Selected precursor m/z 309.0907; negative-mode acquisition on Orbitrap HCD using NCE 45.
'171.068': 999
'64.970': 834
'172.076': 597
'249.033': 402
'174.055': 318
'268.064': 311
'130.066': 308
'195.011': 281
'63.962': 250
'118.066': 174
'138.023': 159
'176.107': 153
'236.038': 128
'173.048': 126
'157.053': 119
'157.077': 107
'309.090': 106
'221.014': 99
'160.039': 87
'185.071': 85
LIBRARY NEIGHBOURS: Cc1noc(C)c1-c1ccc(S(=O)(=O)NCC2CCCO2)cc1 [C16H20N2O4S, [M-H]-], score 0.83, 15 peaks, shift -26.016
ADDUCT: [M-H]-
FORMULA: C14H18N2O4S
PRECURSOR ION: C14H17N2O4S-
FRAGMENTS: 249.033 C11H9N2O3S-, 172.076 C11H10NO-, 64.970 HO2S-
GROUPS: methoxy, sulfonamide, benzene ring
SMILES: COCCNS(=O)(=O)c1ccc(-c2c(C)noc2C)cc1
NAME: 4-(3,5-DIMETHYL-1,2-OXAZOL-4-YL)-N-(2-METHOXYETHYL)BENZENE-1-SULFONAMIDE
